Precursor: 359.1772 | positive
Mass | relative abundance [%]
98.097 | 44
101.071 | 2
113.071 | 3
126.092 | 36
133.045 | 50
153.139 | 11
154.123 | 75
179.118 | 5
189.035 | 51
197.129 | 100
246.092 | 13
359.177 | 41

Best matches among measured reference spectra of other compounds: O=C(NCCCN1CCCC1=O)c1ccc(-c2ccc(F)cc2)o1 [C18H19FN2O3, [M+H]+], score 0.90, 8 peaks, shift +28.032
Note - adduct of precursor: [M+H]+
Formula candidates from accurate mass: C20H23FN2O3 (+1.8 ppm), C15H27ClN6S (-2.0 ppm), C10H21F3N8O3 (+2.9 ppm), C19H28ClFO3 (-3.3 ppm), C17H33Cl2FS (+9.8 ppm); 67 CHNOPSFCl formulas within 10 ppm
Provide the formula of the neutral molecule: C20H23FN2O3
Neutral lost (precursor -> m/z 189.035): C9H18N2O
Hydrogen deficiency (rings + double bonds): 10
SMILES: O=C(NCCCN1CCCCCC1=O)c1ccc(-c2ccc(F)cc2)o1
Instrument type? Bruker timsTOF Pro 2
CE: stepped 20/40/60 eV
Collision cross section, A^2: 192.2
